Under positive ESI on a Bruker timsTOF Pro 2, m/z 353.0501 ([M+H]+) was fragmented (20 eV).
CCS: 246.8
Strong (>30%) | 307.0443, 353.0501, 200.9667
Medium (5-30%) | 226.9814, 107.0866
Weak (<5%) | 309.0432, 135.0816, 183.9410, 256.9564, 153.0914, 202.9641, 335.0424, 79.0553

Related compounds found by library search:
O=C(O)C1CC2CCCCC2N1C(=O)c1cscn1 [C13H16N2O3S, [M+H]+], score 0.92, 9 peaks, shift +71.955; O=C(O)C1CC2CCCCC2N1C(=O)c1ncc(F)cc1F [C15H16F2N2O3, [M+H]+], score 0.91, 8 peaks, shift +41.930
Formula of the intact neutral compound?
C15H17BrN2O3
Which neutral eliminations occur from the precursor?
CH2O2 (formic acid (or H2O + CO)) to 307.0443
Can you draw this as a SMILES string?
C1CCCC2C1CC(C(=O)O)N2C(=O)c1ccc(Br)cn1
Molecule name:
1-(5-bromopyridine-2-carbonyl)-octahydro-1H-indole-2-carboxylic acid
